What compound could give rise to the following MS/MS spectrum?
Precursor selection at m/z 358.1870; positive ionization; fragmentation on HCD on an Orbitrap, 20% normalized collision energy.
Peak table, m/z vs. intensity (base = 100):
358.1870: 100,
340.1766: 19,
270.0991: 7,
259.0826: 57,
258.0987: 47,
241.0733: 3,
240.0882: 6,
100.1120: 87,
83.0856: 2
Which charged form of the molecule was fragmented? [M+H]+. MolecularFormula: C18H23N5O3. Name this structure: Olorinab. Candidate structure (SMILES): CC(C)(C)C(CO)NC(=O)c1nn(-c2c[n+]([O-])ccn2)c2c1CC1CC21.
